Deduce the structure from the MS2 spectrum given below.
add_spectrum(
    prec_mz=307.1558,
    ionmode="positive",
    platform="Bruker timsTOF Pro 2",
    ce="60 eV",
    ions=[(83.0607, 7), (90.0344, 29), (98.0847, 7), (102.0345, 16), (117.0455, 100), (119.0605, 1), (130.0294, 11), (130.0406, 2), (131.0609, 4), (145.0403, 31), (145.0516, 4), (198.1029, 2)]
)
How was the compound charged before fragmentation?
[M+H]+
Mass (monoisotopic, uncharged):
306.1481
Identify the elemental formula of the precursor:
C18H19N4O+
Key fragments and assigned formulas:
145.0403 C8H5N2O+; 131.0609 C8H7N2+; 130.0294 C8H4NO+; 117.0455 C7H5N2+; 102.0345 C7H4N+; 90.0344 C6H4N+
m/z 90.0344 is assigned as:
C6H4N+
What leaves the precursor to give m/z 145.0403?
C10H14N2
Write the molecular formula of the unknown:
C18H18N4O
What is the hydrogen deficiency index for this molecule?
12
Which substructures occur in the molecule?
amide, aniline nitrogen, benzene ring, pyrrolidine, imidazole
2D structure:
O=C(Nc1ccccc1N1CCCC1)c1ccc2[nH]cnc2c1
Give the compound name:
N-[2-(pyrrolidin-1-yl)phenyl]-1H-1,3-benzodiazole-5-carboxamide
